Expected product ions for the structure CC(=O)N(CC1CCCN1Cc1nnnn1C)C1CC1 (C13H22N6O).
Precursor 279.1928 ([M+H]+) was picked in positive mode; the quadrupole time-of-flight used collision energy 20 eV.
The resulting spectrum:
> 84.0814 2
> 97.0764 2
> 126.0923 100
> 155.1188 3
> 195.1501 93
> 279.1929 5
CCS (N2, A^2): 159.7
